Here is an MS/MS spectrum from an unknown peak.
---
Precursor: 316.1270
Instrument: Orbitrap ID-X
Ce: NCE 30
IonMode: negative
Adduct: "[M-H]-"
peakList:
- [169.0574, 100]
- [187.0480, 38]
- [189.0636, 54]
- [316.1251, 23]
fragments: 189.0636 C8H8F3N2-, 187.0480 C8H6F3N2-, 169.0574 C8H7F2N2-
formula: C14H18F3N3O2
rdbe: 6
name: 2-[5-cyclopropyl-3-(trifluoromethyl)-1H-pyrazol-1-yl]-N-(tetrahydro-2-furanylmethyl)acetamide
smiles: O=C(Cn1nc(C(F)(F)F)cc1C1CC1)NCC1CCCO1
